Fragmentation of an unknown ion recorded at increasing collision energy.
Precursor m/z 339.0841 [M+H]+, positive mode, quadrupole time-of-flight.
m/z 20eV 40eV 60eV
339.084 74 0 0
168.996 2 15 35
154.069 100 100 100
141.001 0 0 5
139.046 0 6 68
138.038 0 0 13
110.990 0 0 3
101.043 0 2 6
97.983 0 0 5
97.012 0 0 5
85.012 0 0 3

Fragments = 168.996 C7H5O3S+; 154.069 C8H12NS+; 139.046 C7H9NS+; 138.038 C7H8NS+
Formula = C15H18N2O3S2
Smiles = CCc1nc(CCNC(=O)c2ccc(C(=O)OC)s2)sc1C
Name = methyl 5-{[2-(4-ethyl-5-methyl-1,3-thiazol-2-yl)ethyl]carbamoyl}thiophene-2-carboxylate
